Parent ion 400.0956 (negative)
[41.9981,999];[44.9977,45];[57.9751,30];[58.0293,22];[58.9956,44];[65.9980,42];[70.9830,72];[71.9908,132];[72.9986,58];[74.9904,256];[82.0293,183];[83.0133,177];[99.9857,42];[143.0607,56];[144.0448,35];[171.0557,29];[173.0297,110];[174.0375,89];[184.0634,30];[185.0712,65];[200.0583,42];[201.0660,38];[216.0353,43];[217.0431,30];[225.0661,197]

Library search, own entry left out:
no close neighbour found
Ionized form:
[M-H]-
Candidate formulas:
C12H24N3O8PS (+1.8 ppm), C16H23ClF3NO3S (-2.6 ppm), C19H19N3O5S (-4.2 ppm); 90 CHNOPSFCl formulas within 5 ppm
Best-fit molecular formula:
C19H19N3O5S
What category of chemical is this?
Amino acids, peptides, and analogues
What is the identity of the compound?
oxacillin
SMILES:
Cc1onc(-c2ccccc2)c1C(=O)NC1C(=O)N2C1SC(C)(C)C2C(=O)O
Which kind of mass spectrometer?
Orbitrap ID-X
Energy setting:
NCE 60
